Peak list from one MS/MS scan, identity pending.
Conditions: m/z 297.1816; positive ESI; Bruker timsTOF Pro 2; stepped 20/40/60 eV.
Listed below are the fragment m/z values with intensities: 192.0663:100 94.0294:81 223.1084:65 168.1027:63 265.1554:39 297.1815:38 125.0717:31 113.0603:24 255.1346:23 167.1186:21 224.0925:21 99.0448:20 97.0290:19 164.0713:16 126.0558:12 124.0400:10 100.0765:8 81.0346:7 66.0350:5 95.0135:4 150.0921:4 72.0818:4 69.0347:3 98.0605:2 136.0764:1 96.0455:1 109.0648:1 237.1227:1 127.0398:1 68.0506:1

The [M+H]+ assignment implies a neutral mass of 297.1816 - 1.0073 = 296.1743 Da.
Against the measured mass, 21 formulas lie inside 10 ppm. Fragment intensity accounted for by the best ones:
C8H24N8O2S +0.1 ppm, 65%
C15H24N2O4 +2.4 ppm, 81%
C13H26F2N2OS +3.1 ppm, 46%
C9H25N6O3P +5.9 ppm, 53%
C8H21FN8O3 +7.6 ppm, 72%
Highest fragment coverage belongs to C15H24N2O4, which deviates by +2.4 ppm and has RDBE 5.
Fragment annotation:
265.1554 C14H21N2O3+, loss of methanol (CH4O)
223.1084 C11H15N2O3+, loss of C4H10O
192.0663 C10H10NO3+, loss of C5H15NO
168.1027 C9H14NO2+, loss of C6H11NO2
125.0717 C6H9N2O+, loss of C9H16O3
113.0603 C6H9O2+, loss of C9H16N2O2
94.0294 C5H4NO+, loss of C10H21NO3
What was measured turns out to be COC(=O)C1(CNC(=O)C2(C(=O)N(C)C(C)C)CC2)CC1, i.e. C15H24N2O4.
